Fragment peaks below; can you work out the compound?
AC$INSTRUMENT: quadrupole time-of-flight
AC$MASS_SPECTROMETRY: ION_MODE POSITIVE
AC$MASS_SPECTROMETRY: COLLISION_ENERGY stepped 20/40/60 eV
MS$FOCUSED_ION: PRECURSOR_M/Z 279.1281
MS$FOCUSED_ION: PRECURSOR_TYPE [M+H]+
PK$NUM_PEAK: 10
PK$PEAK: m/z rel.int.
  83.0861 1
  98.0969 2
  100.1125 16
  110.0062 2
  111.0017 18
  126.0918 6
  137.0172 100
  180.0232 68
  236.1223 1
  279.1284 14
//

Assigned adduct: [M+H]+. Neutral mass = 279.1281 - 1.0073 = 278.1208 Da.
The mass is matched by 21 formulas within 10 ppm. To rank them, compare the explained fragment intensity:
C13H18N4OS +2.5 ppm, 100%
C12H20ClFN2O2 +3.9 ppm, 91%
C7H17F3N4O4 +2.3 ppm, 39%
Fragments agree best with C13H18N4OS, which has 7 rings plus double bonds and a +2.5 ppm error.
Proposed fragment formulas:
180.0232 C7H6N3OS+, loss of C6H13N
137.0172 C6H5N2S+, loss of C7H14N2O
126.0918 C7H12NO+, loss of C6H7N3S
100.1125 C6H14N+, loss of C7H5N3OS
Answer: N-({imidazo[2,1-b][1,3]thiazol-6-yl}methyl)azepane-1-carboxamide; C13H18N4OS; O=C(NCc1cn2ccsc2n1)N1CCCCCC1
